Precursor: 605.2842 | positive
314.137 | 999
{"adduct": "[2M+Na]+", "formula": "C16H21NO4", "instrument": "Bruker timsTOF Pro 2", "collision_energy": "20 eV", "ccs": "221.8"}
